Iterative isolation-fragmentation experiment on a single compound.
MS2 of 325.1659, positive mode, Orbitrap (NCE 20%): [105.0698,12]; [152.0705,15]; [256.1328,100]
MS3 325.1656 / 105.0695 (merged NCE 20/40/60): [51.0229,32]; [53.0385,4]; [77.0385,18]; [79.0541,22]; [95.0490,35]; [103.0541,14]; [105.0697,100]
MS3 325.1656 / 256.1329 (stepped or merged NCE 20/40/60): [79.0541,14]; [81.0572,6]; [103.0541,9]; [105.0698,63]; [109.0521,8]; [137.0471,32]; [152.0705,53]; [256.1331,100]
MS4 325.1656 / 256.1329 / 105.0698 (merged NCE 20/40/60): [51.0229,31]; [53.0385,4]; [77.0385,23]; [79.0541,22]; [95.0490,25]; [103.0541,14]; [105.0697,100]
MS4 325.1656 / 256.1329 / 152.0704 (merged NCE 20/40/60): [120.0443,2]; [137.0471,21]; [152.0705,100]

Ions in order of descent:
C18H21N4O2+, minus C10H12N4O2 gives C8H9+
C18H21N4O2+, minus C2H3N3 gives C16H18NO2+, minus C8H9NO2 gives C8H9+
C18H21N4O2+, minus C2H3N3 gives C16H18NO2+, minus C8H8 gives C8H10NO2+
{"adduct": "[M+H]+", "formula": "C18H20N4O2", "smiles": "COc1cc(CNn2cnnc2)ccc1OCCc1ccccc1"}
